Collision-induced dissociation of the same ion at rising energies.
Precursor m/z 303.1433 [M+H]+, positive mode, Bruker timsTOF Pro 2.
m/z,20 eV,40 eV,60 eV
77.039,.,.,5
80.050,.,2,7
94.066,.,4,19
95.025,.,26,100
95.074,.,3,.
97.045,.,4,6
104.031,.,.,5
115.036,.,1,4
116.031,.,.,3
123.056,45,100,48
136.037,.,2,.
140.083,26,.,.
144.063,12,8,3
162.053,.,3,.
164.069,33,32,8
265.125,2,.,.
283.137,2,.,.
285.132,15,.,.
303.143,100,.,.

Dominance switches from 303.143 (C13H18F3N4O+) to 95.025 (C4H3N2O+) across the collision energy range.
1. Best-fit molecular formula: C13H17F3N4O
2. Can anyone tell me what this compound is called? rac-1-ethyl-N-{[(1R,5S)-5-(trifluoromethyl)-3-azabicyclo[3.1.0]hexan-1-yl]methyl}-1H-pyrazole-3-carboxamide
3. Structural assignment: FC(F)(F)C12CNCC1(CNC(=O)c1ccn(CC)n1)C2
